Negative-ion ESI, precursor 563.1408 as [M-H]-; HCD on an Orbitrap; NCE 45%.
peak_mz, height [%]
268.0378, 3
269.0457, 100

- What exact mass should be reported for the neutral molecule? 564.1479
- Molecular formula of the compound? C26H28O14
- What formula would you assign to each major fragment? 269.0457 C15H9O5-, 268.0378 C15H8O5-
- Biosynthetic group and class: Shikimates and Phenylpropanoids > Flavonoids > Flavones
- Compound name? apiin
- Assigned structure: O=c1cc(-c2ccc(O)cc2)oc2cc(OC3OC(CO)C(O)C(O)C3OC3OCC(O)(CO)C3O)cc(O)c12
- Which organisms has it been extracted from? Petroselinum crispum, Linum salsoloides, Limonium axillare and 2 more
